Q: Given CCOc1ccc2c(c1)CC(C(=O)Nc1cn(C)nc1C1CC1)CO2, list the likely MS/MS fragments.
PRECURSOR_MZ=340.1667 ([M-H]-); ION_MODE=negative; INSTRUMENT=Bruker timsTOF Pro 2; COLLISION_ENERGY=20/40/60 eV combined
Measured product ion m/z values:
| mz | Height |
| :-: | :-: |
| 148.053 | 74 |
| 161.024 | 14 |
| 162.032 | 58 |
| 191.071 | 100 |
| 280.109 | 12 |
| 281.116 | 9 |
| 311.128 | 9 |
| 340.167 | 64 |
